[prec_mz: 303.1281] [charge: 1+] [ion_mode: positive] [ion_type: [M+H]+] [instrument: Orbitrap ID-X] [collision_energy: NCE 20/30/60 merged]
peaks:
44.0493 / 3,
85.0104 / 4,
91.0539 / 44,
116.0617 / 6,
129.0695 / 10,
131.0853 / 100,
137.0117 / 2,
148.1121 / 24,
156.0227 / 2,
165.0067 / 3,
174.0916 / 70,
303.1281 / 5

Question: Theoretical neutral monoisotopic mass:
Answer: 302.1201
Question: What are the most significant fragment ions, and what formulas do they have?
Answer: 174.0916 C11H12NO+; 148.1121 C10H14N+; 131.0853 C10H11+; 129.0695 C10H9+; 91.0539 C7H7+
Question: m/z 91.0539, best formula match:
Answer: C7H7+
Question: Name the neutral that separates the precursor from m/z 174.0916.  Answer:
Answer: C4H7N3S
Question: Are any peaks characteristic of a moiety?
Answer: 91.0539 = benzyl/tropylium
Question: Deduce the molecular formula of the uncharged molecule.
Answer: C15H18N4OS
Question: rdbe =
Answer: 9
Question: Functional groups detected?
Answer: urea; benzene ring
Question: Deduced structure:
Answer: CC(NC(=O)N1Cc2ccccc2CC1C)c1csnn1
